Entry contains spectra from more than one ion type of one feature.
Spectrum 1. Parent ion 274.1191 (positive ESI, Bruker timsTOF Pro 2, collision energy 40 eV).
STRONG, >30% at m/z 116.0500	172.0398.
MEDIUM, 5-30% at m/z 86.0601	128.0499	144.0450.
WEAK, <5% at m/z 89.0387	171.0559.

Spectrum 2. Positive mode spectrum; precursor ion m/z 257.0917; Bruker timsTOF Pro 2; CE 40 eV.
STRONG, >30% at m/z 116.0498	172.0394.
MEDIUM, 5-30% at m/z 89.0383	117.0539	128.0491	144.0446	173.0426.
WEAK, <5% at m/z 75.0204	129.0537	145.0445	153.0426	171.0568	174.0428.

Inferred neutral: 273.1118 from 274.1191 as [M+H]+; 273.1110 from 257.0917 as [M+H-NH3]+
{"formula": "C14H15N3O3", "fragments": "from the [M+H]+ precursor, 172.0398 C10H6NO2+, 144.0450 C9H6NO+, 128.0499 C9H6N+, 116.0500 C8H6N+, 86.0601 C4H8NO+", "smiles": "NC(=O)CCCNC(=O)c1cc2ccccc2[nH]c1=O"}
